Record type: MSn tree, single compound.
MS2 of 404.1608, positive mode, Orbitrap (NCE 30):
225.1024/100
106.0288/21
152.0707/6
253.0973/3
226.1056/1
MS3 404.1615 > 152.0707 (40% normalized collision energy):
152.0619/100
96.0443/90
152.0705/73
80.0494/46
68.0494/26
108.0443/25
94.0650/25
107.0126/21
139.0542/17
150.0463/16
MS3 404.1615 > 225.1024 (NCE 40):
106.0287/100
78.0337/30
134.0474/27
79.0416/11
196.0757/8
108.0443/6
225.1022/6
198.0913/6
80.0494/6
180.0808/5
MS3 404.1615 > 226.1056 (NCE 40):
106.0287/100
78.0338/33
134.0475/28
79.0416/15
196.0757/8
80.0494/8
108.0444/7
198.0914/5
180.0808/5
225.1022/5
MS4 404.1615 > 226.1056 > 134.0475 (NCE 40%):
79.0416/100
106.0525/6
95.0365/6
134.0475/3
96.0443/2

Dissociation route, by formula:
C23H22N3O4+ -(C15H12N2O2)-> C8H10NO2+
C23H22N3O4+ -(C9H9NO3)-> C14H13N2O+
Adduct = [M+H]+
Formula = C23H21N3O4
Smiles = O=C(NC(Cc1ccccc1)C(=O)Nc1ccc2c(c1)OCCO2)c1cccnc1
